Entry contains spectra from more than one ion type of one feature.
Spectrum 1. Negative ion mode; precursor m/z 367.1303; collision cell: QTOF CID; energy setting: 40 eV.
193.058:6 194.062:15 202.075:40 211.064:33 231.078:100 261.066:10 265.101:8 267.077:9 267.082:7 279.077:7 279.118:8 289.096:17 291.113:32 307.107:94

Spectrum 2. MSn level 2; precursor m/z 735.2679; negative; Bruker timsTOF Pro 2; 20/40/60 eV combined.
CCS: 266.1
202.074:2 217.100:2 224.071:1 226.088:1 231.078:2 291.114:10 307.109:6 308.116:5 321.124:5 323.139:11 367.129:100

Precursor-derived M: 368.1376 from 367.1303 as [M-H]-; 368.1376 from 735.2679 as [2M-H]-.
1. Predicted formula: C20H20N2O5
2. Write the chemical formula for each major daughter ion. from the [M-H]- precursor, 307.107 C18H15N2O3-, 291.113 C18H15N2O2-, 289.096 C18H13N2O2-, 231.078 C12H11N2O3-, 211.064 C13H9NO2-
3. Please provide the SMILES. COc1ccc(C(=O)N2CCCC2)cc1NC(=O)c1cccc(C(=O)O)c1
